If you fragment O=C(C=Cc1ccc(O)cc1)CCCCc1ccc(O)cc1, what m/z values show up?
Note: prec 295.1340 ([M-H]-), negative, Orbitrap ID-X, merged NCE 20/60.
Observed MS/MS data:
strong (>30%): 295.1322
medium (5-30%): 117.0346 [C8H5O-] 118.0424 [C8H6O-] 119.0502 [C8H7O-] 132.0580 [C9H8O-] 159.0450 [C10H7O2-]
weak (<5%): 93.0345 [C6H5O-] 121.0294 145.0295 [C9H5O2-] 173.0606 [C11H9O2-]
